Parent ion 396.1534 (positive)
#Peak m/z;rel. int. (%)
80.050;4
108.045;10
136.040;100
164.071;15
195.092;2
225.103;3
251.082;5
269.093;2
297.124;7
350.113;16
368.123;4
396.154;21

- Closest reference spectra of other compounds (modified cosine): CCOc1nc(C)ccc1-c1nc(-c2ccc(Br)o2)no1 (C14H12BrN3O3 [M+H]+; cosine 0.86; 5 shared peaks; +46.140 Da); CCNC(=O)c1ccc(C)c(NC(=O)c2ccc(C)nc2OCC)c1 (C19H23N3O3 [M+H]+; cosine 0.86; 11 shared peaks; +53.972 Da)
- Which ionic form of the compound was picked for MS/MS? [M+H]+
- What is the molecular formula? C19H20F3N3O3
- What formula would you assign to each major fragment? 368.123 C17H17F3N3O3+; 350.113 C17H15F3N3O2+; 297.124 C17H17N2O3+
- Neutral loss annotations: C2H4 (ethylene) to 368.123, C2H6O (ethanol) to 350.113
- Present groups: amide; benzene ring; pyridine; trifluoromethyl
- Structural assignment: CCOc1nc(C)ccc1C(=O)Nc1cc(C(=O)NCC(F)(F)F)ccc1C
- Instrument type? Bruker timsTOF Pro 2
- Which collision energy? 20/40/60 eV combined
- CCS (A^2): 201.2
